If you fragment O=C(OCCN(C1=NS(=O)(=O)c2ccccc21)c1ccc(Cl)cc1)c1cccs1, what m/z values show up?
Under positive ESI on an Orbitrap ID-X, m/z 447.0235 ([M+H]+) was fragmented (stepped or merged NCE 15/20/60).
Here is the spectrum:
110.990 856
117.057 21
155.016 26
219.092 430
319.030 999
447.023 165
